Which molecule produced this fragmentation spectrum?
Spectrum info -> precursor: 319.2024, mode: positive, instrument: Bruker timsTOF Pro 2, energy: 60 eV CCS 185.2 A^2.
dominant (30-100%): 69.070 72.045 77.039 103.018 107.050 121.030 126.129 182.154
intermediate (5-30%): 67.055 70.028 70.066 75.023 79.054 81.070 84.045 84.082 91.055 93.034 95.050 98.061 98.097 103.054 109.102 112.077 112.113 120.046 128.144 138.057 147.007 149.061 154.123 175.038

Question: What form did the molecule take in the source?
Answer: [M+H]+
Question: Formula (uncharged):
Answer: C18H26N2O3
Question: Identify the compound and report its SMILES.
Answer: CC1CCCC(C)N(C(=O)CCOc2ccc(C(N)=O)cc2)C1
